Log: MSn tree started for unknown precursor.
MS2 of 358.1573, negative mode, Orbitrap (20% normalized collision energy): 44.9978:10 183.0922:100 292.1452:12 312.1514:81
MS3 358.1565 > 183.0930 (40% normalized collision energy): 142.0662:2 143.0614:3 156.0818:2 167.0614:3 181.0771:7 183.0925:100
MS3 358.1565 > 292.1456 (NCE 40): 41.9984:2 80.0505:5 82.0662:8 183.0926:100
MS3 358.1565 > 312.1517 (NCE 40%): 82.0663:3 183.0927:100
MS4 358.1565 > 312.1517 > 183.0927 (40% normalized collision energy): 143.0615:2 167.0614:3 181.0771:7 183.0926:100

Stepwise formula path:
C19H21FN3O3- -(C7H10FNO3)-> C12H11N2-
C19H21FN3O3- -(CH3FO2)-> C18H18N3O-
C19H21FN3O3- -(CH2O2)-> C18H19FN3O- -(C6H8FNO)-> C12H11N2-
Adduct	[M+HCOO]-
Formula	C18H20FN3O
Smiles	Cc1cc(NC(=O)NC2CC(C)(F)C2)ccc1-c1ccncc1
